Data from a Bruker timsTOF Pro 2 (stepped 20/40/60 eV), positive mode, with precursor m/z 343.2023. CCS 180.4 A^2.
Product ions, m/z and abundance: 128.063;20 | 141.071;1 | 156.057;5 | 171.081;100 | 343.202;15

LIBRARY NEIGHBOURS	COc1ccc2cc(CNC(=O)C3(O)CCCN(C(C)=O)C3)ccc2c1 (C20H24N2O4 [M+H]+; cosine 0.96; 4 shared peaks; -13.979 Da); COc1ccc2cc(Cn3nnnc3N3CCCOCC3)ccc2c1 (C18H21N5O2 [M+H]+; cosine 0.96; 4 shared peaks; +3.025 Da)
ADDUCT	[M+H]+
CANDIDATE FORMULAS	C13H32ClN4O2P (-0.3 ppm), C20H26N2O3 (+2.0 ppm), C20H26F4 (-6.0 ppm), C17H30N2O3S (-7.9 ppm), C13H31FN4OS2 (+7.9 ppm); 40 CHNOPSFCl formulas within 10 ppm
FORMULA	C20H26N2O3
SMILES	COc1ccc2cc(CN(C)C(=O)NC(C)C3CCCO3)ccc2c1
